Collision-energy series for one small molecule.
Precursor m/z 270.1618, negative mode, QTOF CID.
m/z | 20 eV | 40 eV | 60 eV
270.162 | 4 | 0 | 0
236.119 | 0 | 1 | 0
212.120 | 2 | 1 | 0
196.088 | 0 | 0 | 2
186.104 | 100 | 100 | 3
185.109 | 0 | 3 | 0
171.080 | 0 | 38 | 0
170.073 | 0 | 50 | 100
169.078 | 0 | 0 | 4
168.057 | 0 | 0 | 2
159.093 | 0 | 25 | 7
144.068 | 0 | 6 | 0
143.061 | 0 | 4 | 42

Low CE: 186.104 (C11H12N3-) most intense. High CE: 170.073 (C10H8N3-) most intense.
ADDUCT: [M-H]-
FORMULA: C16H21N3O
SMILES: c1c(C(C)C)ccc2ncnc(NC3CC(C)(O)C3)c12
